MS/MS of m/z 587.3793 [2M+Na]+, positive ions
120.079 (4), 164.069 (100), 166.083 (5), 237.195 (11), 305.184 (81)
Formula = C15H26N2O3
Smiles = C1(N(C)C(=O)CN2CCCCC2C(=O)O)CCCCC1
Instrument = Bruker timsTOF Pro 2
Collision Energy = 60 eV
Ccs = 243.5
